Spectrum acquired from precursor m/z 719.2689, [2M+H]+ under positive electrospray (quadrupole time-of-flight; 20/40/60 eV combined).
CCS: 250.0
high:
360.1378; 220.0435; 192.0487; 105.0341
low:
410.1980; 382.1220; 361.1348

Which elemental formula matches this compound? C18H21N3O3S
What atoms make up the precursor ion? C36H43N6O6S2+
Top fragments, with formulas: 360.1378 C18H22N3O3S+; 220.0435 C11H10NO2S+; 192.0487 C10H10NOS+; 105.0341 C7H5O+
Annotated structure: O=C(C1CSCN1C(=O)c1ccccc1)N1CCN(C2CC2)C(=O)C1
